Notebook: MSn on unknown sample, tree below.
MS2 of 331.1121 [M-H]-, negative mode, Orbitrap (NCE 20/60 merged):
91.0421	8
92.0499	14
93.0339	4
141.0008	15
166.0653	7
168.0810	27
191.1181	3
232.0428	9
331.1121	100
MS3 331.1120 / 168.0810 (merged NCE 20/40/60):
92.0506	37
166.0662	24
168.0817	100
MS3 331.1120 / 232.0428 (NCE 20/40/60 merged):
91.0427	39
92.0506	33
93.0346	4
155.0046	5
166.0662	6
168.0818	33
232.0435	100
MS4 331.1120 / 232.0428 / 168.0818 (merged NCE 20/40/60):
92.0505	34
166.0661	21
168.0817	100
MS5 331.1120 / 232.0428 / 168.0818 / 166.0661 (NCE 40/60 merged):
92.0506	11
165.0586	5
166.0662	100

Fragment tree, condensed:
C17H19N2O3S-, minus C5H9NO gives C12H10NO2S-
Write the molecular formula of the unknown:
C17H20N2O3S
Report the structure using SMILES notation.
CCC(C)NC(=O)c1ccccc1NS(=O)(=O)c1ccccc1
